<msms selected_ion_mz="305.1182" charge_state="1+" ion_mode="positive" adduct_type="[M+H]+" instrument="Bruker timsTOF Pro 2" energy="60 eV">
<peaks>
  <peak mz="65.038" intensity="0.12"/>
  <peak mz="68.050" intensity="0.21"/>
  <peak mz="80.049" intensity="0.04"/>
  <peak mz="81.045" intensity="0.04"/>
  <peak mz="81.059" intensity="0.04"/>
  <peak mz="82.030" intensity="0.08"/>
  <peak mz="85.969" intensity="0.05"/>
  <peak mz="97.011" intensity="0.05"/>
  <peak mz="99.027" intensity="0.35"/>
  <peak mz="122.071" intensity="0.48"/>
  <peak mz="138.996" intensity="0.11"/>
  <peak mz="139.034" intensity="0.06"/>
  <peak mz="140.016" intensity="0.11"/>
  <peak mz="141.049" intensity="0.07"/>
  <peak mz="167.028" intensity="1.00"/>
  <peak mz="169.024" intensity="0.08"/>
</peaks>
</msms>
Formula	C13H16N6OS
Groups	urea; thiazole
Smiles	C1CC1c1n[nH]c(CNC(=O)Nc2nc3c(s2)CCC3)n1
